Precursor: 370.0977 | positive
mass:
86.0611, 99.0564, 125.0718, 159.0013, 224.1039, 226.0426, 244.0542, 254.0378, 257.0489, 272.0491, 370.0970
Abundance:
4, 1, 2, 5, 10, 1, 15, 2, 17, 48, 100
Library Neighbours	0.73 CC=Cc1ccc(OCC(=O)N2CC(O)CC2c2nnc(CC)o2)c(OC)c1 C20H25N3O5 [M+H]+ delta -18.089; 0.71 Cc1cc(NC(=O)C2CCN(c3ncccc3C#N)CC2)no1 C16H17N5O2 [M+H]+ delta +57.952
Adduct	[M+H]+
Neutral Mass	369.0892
Candidate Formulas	C16H17ClFN3O4 (+3.4 ppm), C10H16FN5O9 (-7.5 ppm), C12H19ClF2N5O2P (-7.8 ppm), C11H20N3O9P (-8.9 ppm); 129 CHNOPSFCl formulas within 10 ppm
Formula	C16H17ClFN3O4
Smiles	CCc1nnc(C2CC(O)CN2C(=O)COc2ccc(F)c(Cl)c2)o1
Instrument	Bruker timsTOF Pro 2
Collision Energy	20 eV
Ccs	252.7
